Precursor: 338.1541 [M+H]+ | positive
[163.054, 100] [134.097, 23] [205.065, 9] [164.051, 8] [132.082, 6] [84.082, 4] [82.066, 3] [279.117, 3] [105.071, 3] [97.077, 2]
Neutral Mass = 337.1460
Candidate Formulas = C16H23N3O3S (+2.4 ppm), C14H28NO4PS (-2.5 ppm), C9H17F6N7 (+5.5 ppm), C13H21F2N3O5 (+5.6 ppm); 47 CHNOPSFCl formulas within 10 ppm
Formula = C16H23N3O3S
Precursor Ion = C16H24N3O3S+
Smiles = CC(=O)NC1CCCN(S(=O)(=O)N2CCc3ccccc3C2)C1
Instrument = Bruker timsTOF Pro 2
Collision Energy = 40 eV
Ccs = 172.2
